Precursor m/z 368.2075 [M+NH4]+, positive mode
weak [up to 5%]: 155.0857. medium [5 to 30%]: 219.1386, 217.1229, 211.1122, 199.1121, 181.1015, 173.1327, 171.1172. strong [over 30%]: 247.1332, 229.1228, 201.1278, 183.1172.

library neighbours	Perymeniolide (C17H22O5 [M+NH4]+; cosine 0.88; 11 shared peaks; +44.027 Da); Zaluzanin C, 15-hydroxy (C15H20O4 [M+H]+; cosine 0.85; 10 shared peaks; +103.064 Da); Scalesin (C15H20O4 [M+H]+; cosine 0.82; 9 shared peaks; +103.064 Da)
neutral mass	350.1729
formula	C19H26O6
fragments	247.1332 C15H19O3+; 229.1228 C15H17O2+; 201.1278 C14H17O+; 199.1121 C14H15O+; 183.1172 C14H15+
rdbe	7
class	Terpene lactones
np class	Terpenoids > Sesquiterpenoids > Germacrane sesquiterpenoids
smiles	O=C(OC1CC(CO)CCCC(CO)=CC2OC(=O)C(=C)C21)C(=C)C
reported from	Sigesbeckia orientalis, Parkinsonia aculeata
instrument	Orbitrap ID-X
collision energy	20% (normalized)
